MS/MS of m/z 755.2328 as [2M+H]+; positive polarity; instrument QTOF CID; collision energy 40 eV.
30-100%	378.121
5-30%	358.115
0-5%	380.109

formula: C14H18F3N5O2S
